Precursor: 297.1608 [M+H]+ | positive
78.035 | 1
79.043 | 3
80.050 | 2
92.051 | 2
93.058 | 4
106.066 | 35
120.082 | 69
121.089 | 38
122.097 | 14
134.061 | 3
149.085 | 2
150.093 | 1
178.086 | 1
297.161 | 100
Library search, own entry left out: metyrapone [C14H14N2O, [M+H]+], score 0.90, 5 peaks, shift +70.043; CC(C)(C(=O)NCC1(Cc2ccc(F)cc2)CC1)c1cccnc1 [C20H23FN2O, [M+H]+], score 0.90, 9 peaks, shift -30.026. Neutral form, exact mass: 296.1525. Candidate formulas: C8H21FN8OS (-2.6 ppm), C18H20N2O2 (+3.5 ppm), C15H24N2O2S (-7.9 ppm); 23 CHNOPSFCl formulas within 10 ppm. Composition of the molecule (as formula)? C18H20N2O2. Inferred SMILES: COc1ccc2c(c1)CCN2C(=O)C(C)(C)c1cccnc1. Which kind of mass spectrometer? Bruker timsTOF Pro 2. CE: 20/40/60 eV combined. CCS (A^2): 177.4.
